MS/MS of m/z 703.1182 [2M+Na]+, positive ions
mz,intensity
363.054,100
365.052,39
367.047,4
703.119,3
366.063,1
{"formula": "C15H17ClN2O3S", "instrument": "Bruker timsTOF Pro 2", "collision_energy": "20 eV", "ccs": "257.5"}
